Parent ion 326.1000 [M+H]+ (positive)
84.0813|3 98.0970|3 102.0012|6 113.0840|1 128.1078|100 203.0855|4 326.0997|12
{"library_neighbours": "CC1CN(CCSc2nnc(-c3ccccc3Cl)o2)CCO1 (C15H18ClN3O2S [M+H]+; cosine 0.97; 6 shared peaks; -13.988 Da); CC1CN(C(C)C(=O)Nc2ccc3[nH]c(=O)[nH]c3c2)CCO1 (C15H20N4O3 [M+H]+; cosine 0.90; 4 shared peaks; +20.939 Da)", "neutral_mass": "325.0919", "formula": "C14H19N3O2S2", "precursor_ion": "C14H20N3O2S2+", "fragments": "128.1078 C7H14NO+", "groups": "tertiary amine; thioether; morpholine; thiophene", "smiles": "Cc1ccsc1-c1nnc(SCCN2CCOC(C)C2)o1", "instrument": "Bruker timsTOF Pro 2", "collision_energy": "stepped 20/40/60 eV", "ccs": "175.4"}
